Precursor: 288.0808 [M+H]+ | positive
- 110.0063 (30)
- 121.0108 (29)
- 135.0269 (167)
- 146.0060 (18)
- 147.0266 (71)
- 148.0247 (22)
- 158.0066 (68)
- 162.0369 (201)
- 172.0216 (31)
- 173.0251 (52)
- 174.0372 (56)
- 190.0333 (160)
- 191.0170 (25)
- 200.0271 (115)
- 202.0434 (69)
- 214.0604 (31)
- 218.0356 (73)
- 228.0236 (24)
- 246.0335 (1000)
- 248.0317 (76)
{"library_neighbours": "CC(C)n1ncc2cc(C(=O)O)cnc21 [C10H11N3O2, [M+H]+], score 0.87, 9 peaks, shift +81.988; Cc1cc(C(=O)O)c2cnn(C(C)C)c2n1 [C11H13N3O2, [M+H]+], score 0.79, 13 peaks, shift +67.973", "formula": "C14H13N3O2S", "neutral_losses": "C3H6 (propene) to 246.0335", "smiles": "CC(C)n1ncc2c(C(=O)O)cc(-c3cccs3)nc21", "name": "1-(propan-2-yl)-6-(thiophen-2-yl)-1H-pyrazolo[3,4-b]pyridine-4-carboxylic acid", "instrument": "Bruker timsTOF Pro 2", "collision_energy": "40 eV", "ccs": "164.6"}
